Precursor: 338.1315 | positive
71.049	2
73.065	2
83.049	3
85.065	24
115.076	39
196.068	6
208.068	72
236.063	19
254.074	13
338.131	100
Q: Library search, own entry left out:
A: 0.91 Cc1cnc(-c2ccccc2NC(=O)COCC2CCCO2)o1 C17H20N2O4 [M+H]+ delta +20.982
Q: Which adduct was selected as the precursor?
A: [M+H]+
Q: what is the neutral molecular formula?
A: C16H17F2N3O3
Q: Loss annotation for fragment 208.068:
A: C6H10O3
Q: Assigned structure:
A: O=C(COCC1CCCO1)Nc1cc(-c2c(F)cccc2F)[nH]n1
Q: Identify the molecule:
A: N-[5-(2,6-difluorophenyl)-1H-pyrazol-3-yl]-2-[(oxolan-2-yl)methoxy]acetamide
Q: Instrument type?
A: Bruker timsTOF Pro 2
Q: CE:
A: 20 eV
Q: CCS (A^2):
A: 173.4
